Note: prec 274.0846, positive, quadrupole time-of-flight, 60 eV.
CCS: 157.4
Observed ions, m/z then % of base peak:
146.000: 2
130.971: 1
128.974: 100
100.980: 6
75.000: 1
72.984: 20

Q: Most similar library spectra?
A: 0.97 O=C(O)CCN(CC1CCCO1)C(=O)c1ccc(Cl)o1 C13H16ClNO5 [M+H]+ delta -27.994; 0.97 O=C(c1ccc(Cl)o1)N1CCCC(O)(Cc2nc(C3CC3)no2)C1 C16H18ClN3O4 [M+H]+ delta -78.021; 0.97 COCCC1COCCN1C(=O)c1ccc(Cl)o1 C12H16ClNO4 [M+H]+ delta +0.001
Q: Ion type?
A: [M+H]+
Q: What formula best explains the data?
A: C12H16ClNO4
Q: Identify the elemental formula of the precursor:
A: C12H17ClNO4+
Q: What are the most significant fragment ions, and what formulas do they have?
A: 128.974 C5H2ClO2+; 100.980 C4H2ClO+; 72.984 C3H2Cl+
Q: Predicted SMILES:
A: CCC(CC)(CC(=O)O)NC(=O)c1ccc(Cl)o1
Q: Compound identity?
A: 3-[(5-chlorofuran-2-yl)formamido]-3-ethylpentanoic acid
